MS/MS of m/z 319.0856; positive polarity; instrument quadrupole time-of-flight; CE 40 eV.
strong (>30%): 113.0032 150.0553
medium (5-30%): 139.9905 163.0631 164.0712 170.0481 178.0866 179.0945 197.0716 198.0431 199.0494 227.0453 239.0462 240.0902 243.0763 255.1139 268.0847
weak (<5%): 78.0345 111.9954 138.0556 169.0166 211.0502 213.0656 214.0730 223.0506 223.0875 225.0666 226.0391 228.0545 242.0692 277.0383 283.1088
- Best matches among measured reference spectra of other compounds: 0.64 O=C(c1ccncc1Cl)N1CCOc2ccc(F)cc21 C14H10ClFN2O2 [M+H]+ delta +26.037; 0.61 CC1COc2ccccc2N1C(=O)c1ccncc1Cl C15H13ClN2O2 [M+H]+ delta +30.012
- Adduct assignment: [M+H]+
- Possible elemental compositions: C16H15ClN2O3 (+3.8 ppm), C14H17ClF2N2S (+4.5 ppm), C11H15FN4O4S (-4.7 ppm), C12H11FN8S (-8.9 ppm), C17H10N4O3 (+9.5 ppm); 73 CHNOPSFCl formulas within 10 ppm
- Which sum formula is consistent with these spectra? C16H15ClN2O3
- Annotate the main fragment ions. 255.1139 C15H15N2O2+; 240.0902 C14H12N2O2+; 164.0712 C9H10NO2+; 150.0553 C8H8NO2+; 139.9905 C6H3ClNO+
- Detected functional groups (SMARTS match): amide, methoxy, benzene ring, pyridine, aryl chloride
- Top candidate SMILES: c1(Cl)cnccc1C(=O)N1CC(C)Oc2ccc(OC)cc21
- Identity: 4-(3-chloropyridine-4-carbonyl)-6-methoxy-2-methyl-3,4-dihydro-2H-1,4-benzoxazine
